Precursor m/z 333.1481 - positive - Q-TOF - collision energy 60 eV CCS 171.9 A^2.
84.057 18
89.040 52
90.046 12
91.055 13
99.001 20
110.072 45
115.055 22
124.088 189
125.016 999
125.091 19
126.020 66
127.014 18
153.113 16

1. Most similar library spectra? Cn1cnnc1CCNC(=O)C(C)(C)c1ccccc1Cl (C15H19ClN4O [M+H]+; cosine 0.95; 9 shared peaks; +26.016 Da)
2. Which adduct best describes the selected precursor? [M+H]+
3. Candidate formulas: C17H21ClN4O (+1.3 ppm), C17H20F4O2 (+2.7 ppm), C16H22F2O5 (-8.1 ppm); 60 CHNOPSFCl formulas within 10 ppm
4. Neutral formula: C17H21ClN4O
5. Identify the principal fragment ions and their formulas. 125.016 C7H6Cl+; 124.088 C6H10N3+; 110.072 C5H8N3+
6. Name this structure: 2-(2-chlorophenyl)-2-methyl-1-[3-(4-methyl-4H-1,2,4-triazol-3-yl)pyrrolidin-1-yl]propan-1-one
7. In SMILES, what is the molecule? Cn1cnnc1C1CCN(C(=O)C(C)(C)c2ccccc2Cl)C1
